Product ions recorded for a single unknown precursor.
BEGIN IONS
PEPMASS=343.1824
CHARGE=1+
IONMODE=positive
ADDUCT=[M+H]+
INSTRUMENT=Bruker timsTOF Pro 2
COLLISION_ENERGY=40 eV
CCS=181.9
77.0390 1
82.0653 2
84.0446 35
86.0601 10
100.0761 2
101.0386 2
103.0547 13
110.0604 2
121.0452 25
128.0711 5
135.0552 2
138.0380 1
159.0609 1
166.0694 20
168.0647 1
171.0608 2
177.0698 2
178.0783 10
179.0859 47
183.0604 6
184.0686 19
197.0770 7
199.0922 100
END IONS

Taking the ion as [M+H]+, the neutral mass is 343.1824 - 1.0073 = 342.1751 Da.
Of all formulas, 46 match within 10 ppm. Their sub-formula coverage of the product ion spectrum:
C20H23FN2O2 +2.2 ppm, 93%
C13H31N2O4PS +2.7 ppm, 75%
C13H20F2N8O +6.8 ppm, 89%
Since C20H23FN2O2 explains more fragment intensity than any rival, it was chosen (+2.2 ppm, RDBE 10).
My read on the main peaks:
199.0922 C14H12F+, loss of C6H12N2O2
179.0859 C14H11+, loss of C6H13FN2O2
121.0452 C8H6F+, loss of C12H18N2O2
103.0547 C8H7+, loss of C12H17FN2O2
84.0446 C4H6NO+, loss of C16H18FNO
Annotation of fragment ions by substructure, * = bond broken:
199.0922 *C(Cc1ccccc1)c1ccccc1F
179.0859 *c1ccccc1C(*)Cc1ccccc1
121.0452 *CC(*)c1ccccc1F
103.0547 *C(*)Cc1ccccc1
Assigned: N-[1-(2-fluorophenyl)-2-phenylethyl]-2-(morpholin-2-yl)acetamide / C20H23FN2O2 / O=C(CC1CNCCO1)NC(Cc1ccccc1)c1ccccc1F
